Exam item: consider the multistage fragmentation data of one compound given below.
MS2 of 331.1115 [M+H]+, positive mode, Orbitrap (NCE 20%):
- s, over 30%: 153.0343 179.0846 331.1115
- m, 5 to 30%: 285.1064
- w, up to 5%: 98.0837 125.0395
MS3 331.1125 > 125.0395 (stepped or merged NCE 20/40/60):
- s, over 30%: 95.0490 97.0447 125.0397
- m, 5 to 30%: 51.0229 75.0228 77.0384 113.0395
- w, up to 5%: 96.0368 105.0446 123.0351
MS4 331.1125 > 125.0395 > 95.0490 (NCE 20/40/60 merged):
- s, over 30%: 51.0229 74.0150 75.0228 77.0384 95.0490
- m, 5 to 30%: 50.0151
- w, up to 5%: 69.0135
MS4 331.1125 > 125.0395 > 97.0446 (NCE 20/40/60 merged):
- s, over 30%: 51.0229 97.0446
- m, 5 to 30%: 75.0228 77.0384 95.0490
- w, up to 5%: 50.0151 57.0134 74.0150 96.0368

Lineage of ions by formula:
C14H20FN2O4S+ -(C7H14N2O3S)-> C7H6FO+ -(CO)-> C6H6F+
Question: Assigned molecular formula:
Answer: C14H19FN2O4S
Question: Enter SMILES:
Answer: CS(=O)(=O)N1CCCN(C(C(=O)O)c2ccc(F)cc2)CC1
